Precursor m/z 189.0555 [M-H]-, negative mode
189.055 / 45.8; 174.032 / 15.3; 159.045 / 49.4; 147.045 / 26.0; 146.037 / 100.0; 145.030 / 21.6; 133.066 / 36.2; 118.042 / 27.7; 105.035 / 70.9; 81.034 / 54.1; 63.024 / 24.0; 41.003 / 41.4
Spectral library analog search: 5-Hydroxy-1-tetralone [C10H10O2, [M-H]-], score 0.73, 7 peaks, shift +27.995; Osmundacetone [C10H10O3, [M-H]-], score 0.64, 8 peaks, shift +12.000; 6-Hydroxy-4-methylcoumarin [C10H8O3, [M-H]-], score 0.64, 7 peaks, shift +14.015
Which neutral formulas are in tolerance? C9H12F2S (0.0 ppm), C11H10O3 (-1.1 ppm), C5H11N4O2P (+4.3 ppm); 4 CHNOPSFCl formulas within 5 ppm
State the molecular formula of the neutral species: C11H10O3
Which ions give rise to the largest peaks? 174.032 C10H6O3-, 159.045 C10H7O2-, 147.045 C9H7O2-, 146.037 C9H6O2-, 145.030 C9H5O2-, 133.066 C9H9O-, 118.042 C8H6O-
What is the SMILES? Cc1cc2c(C)cc(O)cc2c(=O)o1
Instrument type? Orbitrap ID-X
Energy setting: 60% (normalized)
